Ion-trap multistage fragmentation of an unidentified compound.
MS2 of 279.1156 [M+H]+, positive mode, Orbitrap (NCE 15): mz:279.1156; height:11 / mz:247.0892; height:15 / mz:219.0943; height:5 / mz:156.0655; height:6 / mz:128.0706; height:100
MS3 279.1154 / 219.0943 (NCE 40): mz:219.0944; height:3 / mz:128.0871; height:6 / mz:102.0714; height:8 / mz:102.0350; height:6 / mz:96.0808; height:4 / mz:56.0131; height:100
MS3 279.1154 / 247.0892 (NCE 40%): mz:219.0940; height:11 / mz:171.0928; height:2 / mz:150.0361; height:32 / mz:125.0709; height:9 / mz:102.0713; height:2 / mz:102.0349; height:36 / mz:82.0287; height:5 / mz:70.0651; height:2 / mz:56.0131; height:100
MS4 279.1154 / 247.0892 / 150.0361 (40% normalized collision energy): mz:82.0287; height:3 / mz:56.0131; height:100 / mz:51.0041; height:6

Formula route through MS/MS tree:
C11H17F2N2O4+, minus C2H4O2 gives C9H13F2N2O2+
C11H17F2N2O4+, minus CH4O gives C10H13F2N2O3+, minus C5H7NO gives C5H6F2NO2+
formula: C11H16F2N2O4
smiles: COC(=O)N1CCCC1C(=O)N1CC(OC(F)F)C1
